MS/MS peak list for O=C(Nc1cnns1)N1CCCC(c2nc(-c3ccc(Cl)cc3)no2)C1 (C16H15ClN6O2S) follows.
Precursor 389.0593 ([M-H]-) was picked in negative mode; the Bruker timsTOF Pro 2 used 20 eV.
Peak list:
{70.983  5% | 99.997  61% | 114.997  2% | 181.044  27% | 192.034  4% | 224.050  4% | 250.053  3% | 260.060  4% | 262.076  6% | 273.091  3% | 318.047  4% | 389.059  100%}
Ion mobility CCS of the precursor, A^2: 198.4
